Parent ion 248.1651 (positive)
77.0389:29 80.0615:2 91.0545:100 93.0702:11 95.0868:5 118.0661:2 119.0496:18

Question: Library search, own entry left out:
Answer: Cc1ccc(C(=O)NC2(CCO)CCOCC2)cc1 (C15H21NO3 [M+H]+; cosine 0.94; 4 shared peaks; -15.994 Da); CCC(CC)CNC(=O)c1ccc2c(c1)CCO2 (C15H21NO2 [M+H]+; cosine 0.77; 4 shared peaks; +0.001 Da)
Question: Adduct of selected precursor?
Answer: [M+H]+
Question: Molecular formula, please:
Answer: C15H21NO2
Question: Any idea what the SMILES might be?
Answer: Cc1ccc(C(=O)NC2CCC(CO)CC2)cc1
Question: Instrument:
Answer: Bruker timsTOF Pro 2
Question: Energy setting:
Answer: 60 eV
Question: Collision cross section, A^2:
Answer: 160.8
